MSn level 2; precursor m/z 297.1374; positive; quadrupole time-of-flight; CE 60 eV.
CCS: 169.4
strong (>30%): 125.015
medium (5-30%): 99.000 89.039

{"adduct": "[M+H]+", "candidate_formulas": "C14H26Cl2O2 (-2.9 ppm), C15H21ClN2O2 (+3.3 ppm), C12H25ClN2O2S (-8.1 ppm); 28 CHNOPSFCl formulas within 10 ppm", "formula": "C15H21ClN2O2", "fragments": "125.015 C7H6Cl+, 89.039 C7H5+", "diagnostic_ions": "125.015 = chlorobenzyl", "name": "1-[(4-chlorophenyl)methyl]-2-(methoxymethyl)-N-methylpyrrolidine-2-carboxamide", "smiles": "Clc1ccc(CN2CCCC2(COC)C(=O)NC)cc1"}
